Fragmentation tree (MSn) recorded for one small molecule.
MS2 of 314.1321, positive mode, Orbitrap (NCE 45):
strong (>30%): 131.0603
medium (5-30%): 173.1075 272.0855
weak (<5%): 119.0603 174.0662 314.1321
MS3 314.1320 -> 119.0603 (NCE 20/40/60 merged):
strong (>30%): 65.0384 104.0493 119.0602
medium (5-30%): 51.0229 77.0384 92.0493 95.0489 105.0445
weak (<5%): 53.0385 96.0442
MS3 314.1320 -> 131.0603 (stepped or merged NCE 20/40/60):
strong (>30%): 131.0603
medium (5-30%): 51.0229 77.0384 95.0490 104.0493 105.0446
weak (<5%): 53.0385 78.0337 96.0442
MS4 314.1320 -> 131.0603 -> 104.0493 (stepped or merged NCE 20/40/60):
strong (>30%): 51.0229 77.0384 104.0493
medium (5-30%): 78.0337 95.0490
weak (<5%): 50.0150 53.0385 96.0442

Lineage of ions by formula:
C17H20N3OS+ -(C10H13NOS)-> C7H7N2+
C17H20N3OS+ -(C9H13NOS)-> C8H7N2+ -(CHN)-> C7H6N+
- Ion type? [M+H]+
- Give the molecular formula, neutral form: C17H19N3OS
- Candidate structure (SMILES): c1cc(CNC(=O)Cc2ccsc2)cc2ncn(C(C)C)c12
- Molecule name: N-{[1-(PROPAN-2-YL)-1H-1,3-BENZODIAZOL-5-YL]METHYL}-2-(THIOPHEN-3-YL)ACETAMIDE
